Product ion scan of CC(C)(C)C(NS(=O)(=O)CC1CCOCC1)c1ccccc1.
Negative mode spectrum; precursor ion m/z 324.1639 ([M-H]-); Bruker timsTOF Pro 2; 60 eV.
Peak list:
over 30% | 64.971 [HO2S-] 63.963 [O2S-]
5 to 30% | 163.044 [C6H11O3S-]
up to 5% | 77.041 [C6H5-]
